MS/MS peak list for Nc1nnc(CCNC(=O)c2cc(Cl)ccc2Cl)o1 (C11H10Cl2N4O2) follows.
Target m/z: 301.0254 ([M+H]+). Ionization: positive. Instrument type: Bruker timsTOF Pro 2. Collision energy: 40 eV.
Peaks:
strong (>30%): 112.0510 [C4H6N3O+] 172.9561 [C7H3Cl2O+]
medium (5-30%): 84.0564 [C3H6N3+] 95.0247 [C4H3N2O+] 144.9610 [C6H3Cl2+]
weak (<5%): 69.0090 [C2HN2O+] 69.0457 [C3H5N2+] 189.9816 [C7H6Cl2NO+]
